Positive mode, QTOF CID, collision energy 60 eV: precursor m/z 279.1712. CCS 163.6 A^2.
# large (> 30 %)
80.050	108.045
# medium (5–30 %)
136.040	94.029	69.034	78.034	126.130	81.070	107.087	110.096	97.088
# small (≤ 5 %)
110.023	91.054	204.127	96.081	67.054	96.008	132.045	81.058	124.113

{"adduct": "[M+H]+", "formula": "C15H22N2O3", "fragments": "136.040 C7H6NO2+; 108.045 C6H6NO+; 80.050 C5H6N+", "groups": "amide, alcohol, piperidine", "name": "[1-(5-cyclopropyl-1,3-oxazole-4-carbonyl)-3-ethylpiperidin-3-yl]methanol", "smiles": "C1CC1c1ocnc1C(=O)N1CCCC(CC)(CO)C1"}
